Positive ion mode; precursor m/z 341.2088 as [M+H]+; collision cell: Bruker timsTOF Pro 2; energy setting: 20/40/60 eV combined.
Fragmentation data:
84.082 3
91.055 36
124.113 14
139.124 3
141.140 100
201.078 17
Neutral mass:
340.2012
What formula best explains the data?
C18H24N6O
Can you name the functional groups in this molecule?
tertiary amine; urea; benzene ring; piperazine; pyrrolidine
Translate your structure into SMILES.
CC1CN2CCCC2CN1C(=O)Nc1cn(Cc2ccccc2)nn1
